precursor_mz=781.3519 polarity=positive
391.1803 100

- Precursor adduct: [2M+H]+
- Which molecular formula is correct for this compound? C19H26N4O3S
- Give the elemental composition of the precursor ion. C38H53N8O6S2+
- Instrument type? Bruker timsTOF Pro 2
- Which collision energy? 40 eV
- Collision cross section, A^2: 271.1
